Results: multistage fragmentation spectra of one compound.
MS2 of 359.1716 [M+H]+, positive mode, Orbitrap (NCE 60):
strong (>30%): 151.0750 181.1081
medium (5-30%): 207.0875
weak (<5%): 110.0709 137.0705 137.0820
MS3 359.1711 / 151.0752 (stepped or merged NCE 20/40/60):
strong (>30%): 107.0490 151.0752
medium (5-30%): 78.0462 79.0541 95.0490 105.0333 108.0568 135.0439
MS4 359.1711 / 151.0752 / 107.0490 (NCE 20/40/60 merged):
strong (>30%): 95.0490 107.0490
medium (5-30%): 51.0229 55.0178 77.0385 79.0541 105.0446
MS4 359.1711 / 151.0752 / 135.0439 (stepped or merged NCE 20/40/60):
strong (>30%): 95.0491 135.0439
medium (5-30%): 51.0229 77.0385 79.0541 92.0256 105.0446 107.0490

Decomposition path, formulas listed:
C18H23N4O4+, minus C9H12N4O2 gives C9H11O2+, minus C2H4O gives C7H7O+
C18H23N4O4+, minus C9H12N4O2 gives C9H11O2+, minus CH4 gives C8H7O2+
State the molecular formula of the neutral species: C18H22N4O4
Propose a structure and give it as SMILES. COc1ccc(CC(=O)Nc2cc(N3CCOCC3)ncn2)cc1OC
